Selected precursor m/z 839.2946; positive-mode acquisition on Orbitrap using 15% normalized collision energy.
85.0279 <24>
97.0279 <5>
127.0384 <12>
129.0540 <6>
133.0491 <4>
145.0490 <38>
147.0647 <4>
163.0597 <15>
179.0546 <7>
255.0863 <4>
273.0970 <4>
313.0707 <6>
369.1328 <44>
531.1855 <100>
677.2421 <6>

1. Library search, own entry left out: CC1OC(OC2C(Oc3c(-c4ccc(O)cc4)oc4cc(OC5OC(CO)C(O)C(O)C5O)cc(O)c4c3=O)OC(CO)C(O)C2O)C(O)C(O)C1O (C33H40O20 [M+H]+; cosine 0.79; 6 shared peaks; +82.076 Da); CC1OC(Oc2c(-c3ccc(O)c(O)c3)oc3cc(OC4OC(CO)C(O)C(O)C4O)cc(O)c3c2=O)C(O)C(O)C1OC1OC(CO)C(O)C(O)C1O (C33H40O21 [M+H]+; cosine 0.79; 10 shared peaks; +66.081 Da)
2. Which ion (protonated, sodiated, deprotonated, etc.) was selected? [M+H]+
3. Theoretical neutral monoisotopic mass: 838.2895
4. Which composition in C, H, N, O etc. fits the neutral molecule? C39H50O20
5. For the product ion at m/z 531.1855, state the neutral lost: C12H20O9
6. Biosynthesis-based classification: Shikimates and Phenylpropanoids > Flavonoids
7. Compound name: Epimedin A1
8. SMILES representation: COc1ccc(-c2oc3c(CC=C(C)C)c(OC4OC(CO)C(O)C(O)C4O)cc(O)c3c(=O)c2OC2OC(C)C(O)C(OC3OC(CO)C(O)C(O)C3O)C2O)cc1
9. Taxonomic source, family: Berberidaceae
